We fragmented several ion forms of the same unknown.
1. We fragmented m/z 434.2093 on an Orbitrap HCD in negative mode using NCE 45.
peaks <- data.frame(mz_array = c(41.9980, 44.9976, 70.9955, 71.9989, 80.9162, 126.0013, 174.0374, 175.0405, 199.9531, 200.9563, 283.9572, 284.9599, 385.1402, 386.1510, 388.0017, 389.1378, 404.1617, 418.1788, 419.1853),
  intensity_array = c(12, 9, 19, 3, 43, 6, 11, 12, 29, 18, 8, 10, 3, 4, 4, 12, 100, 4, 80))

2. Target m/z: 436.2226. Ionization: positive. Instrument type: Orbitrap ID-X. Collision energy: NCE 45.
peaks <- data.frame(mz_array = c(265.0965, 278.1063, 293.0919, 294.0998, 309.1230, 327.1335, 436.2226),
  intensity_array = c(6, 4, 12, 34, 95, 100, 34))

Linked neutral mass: 435.2166 from 434.2093 as [M-H]-, 435.2153 from 436.2226 as [M+H]+
formula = C25H29N3O4
fragments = from the [M-H]- precursor, 419.1853 C24H25N3O4-, 418.1788 C24H24N3O4-, 404.1617 C23H22N3O4-, 389.1378 C22H19N3O4-, 41.9980 CNO-
smiles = c1(OC)cc2nc(C(=O)N3CCCC(C)C3)cc(Nc3ccc(OC)cc3)c2cc1OC
name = 6,7-DIMETHOXY-N-(4-METHOXYPHENYL)-2-(3-METHYLPIPERIDINE-1-CARBONYL)QUINOLIN-4-AMINE
